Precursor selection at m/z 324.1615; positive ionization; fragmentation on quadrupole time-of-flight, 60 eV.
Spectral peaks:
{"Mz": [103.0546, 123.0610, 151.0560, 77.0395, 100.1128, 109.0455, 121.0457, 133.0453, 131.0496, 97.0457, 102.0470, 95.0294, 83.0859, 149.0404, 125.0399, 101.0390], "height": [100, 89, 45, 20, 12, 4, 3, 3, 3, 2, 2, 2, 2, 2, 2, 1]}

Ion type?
[M+H]+
Formula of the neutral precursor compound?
C17H22FNO4
Annotation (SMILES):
CCC(CC)(CNC(=O)C1COc2cc(F)ccc2C1)C(=O)O
